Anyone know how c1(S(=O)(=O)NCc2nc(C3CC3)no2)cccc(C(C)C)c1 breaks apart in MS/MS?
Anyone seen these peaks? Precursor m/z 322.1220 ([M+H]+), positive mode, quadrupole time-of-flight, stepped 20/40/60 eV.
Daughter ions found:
77.039 9 C6H5+
83.061 7 C4H7N2+
91.055 100 C7H7+
103.055 8 C8H7+
104.063 8 C8H8+
117.071 13 C9H9+
119.086 98 C9H11+
138.067 7 C6H8N3O+
147.093 7
183.048 45 C9H11O2S+
212.074 16 C10H14NO2S+
322.122 29 C15H20N3O3S+
Ion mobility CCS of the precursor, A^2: 179.3
